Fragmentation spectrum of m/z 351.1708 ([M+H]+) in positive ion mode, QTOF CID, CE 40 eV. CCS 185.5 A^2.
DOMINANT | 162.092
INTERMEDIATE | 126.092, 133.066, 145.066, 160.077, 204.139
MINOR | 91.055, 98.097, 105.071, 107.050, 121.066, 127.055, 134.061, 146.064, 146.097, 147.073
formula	C21H22N2O3
precursor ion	C21H23N2O3+
smiles	CC1COc2ccccc2CN1C(=O)C(C)(C)Oc1ccc(C#N)cc1
